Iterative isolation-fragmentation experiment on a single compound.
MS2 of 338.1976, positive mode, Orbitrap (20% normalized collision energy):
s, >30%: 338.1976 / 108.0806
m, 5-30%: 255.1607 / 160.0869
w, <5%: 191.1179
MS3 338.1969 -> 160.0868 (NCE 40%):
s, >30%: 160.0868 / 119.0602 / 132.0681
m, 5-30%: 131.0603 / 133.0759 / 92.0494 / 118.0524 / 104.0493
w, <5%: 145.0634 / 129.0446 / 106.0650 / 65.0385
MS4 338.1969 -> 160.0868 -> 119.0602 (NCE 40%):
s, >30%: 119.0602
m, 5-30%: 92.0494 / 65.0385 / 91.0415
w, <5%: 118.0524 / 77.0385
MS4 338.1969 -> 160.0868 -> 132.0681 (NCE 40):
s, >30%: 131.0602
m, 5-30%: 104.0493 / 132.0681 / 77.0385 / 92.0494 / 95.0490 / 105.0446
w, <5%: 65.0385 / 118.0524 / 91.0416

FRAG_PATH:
C19H24N5O+ -(C10H14N2O)-> C9H10N3+ -(C2H3N)-> C7H7N2+
C19H24N5O+ -(C10H14N2O)-> C9H10N3+ -(CH2N)-> C8H8N2+
What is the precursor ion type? [M+H]+. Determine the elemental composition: C19H23N5O. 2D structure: Cc1cc(CN2CC3CN(c4nc5ccccc5n4C)CC3C2)no1.
